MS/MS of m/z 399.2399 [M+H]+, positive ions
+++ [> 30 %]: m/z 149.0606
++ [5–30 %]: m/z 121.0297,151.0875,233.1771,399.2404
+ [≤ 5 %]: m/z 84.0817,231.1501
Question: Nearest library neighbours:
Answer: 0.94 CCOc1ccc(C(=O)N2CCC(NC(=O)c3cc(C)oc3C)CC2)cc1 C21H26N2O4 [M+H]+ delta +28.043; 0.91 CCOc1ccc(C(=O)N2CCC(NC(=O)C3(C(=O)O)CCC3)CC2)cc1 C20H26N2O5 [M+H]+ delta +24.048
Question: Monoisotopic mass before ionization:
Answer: 398.2318
Question: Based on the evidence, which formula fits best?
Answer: C22H30N4O3
Question: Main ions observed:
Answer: 151.0875 C8H11N2O+; 149.0606 C9H9O2+; 121.0297 C7H5O2+
Question: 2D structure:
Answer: CCOc1ccc(C(=O)N2CCC(NC(=O)c3cnn(CC(C)C)c3)CC2)cc1
Question: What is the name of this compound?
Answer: N-[1-(4-ethoxybenzoyl)piperidin-4-yl]-1-(2-methylpropyl)-1H-pyrazole-4-carboxamide
Question: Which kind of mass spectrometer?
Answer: Bruker timsTOF Pro 2
Question: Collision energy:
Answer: 20 eV
Question: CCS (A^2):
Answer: 211.4
